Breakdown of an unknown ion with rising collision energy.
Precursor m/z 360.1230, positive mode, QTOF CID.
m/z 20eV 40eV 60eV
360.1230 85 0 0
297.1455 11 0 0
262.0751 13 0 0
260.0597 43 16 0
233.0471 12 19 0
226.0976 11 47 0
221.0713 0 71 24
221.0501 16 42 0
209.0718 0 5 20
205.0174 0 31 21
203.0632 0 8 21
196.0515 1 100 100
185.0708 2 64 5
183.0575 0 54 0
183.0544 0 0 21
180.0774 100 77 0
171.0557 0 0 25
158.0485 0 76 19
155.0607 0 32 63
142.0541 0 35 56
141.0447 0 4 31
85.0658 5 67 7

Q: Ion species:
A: [M+H]+
Q: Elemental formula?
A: C17H18ClN5O2
Q: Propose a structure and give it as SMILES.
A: CCN(C(=O)c1cn(CC2(C)COC2)nn1)c1ccc(C#N)c(Cl)c1
